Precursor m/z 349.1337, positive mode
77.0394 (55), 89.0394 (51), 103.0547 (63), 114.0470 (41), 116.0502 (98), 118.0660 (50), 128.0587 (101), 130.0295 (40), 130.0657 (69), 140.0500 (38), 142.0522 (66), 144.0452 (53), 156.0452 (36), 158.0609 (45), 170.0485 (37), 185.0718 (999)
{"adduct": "[M+H]+", "formula": "C16H20N4O3S", "smiles": "C1CN(S(C)(=O)=O)CCN1C(=O)c1cnn(C)c1-c1ccccc1", "instrument": "Bruker timsTOF Pro 2", "collision_energy": "60 eV", "ccs": "175.8"}
